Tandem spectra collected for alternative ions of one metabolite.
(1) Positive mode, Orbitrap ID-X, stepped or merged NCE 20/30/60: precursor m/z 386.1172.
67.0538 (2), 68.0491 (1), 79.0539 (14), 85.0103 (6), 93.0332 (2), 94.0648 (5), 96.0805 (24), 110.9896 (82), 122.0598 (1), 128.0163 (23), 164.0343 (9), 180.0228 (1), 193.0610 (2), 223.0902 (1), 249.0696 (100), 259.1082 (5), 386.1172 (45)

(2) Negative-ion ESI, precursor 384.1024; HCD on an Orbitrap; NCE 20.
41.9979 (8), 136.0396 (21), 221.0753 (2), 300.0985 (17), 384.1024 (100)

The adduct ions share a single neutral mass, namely 385.1099 from 386.1172 as [M+H]+, 385.1097 from 384.1024 as [M-H]-.
Provide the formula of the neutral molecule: C19H19N3O4S. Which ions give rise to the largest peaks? from the [M-H]- precursor, 300.0985 C15H14N3O4-, 136.0396 C7H6NO2-, 41.9979 CNO-. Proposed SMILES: O=C(NC1CC2CC1N(C(=O)Nc1ccc3c(c1)OCO3)C2)c1cccs1.
